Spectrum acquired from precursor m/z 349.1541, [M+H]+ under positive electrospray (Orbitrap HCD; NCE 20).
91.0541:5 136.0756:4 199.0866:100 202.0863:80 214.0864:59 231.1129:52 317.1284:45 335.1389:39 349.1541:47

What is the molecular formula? C21H20N2O3. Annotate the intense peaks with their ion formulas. 214.0864 C13H12NO2+; 202.0863 C12H12NO2+; 199.0866 C12H11N2O+. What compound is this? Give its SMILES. COC(=O)c1ccc2[nH]c3c(c2c1)CCN(C(=O)Cc1ccccc1)C3.
